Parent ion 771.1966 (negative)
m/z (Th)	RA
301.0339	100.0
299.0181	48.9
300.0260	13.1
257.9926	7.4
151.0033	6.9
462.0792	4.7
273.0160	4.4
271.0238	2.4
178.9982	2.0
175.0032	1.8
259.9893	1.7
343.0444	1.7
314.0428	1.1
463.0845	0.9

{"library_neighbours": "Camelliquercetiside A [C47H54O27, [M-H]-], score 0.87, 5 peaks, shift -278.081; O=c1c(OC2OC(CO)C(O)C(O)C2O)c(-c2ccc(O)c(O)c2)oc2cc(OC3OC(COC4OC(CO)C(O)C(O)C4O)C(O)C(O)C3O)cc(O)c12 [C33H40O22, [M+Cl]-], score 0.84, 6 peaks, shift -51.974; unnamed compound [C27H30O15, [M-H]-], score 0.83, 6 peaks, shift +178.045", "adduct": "[M-H]-", "formula": "C33H40O21", "fragments": "462.0792 C21H18O12-; 301.0339 C15H9O7-; 300.0260 C15H8O7-; 299.0181 C15H7O7-; 151.0033 C7H3O4-", "class": "Flavonoid glycosides", "smiles": "CC1OC(Oc2c(-c3ccc(O)c(O)c3)oc3cc(OC4OC(CO)C(O)C(O)C4O)cc(O)c3c2=O)C(O)C(O)C1OC1OC(CO)C(O)C(O)C1O", "instrument": "Orbitrap ID-X", "collision_energy": "45% (normalized)"}
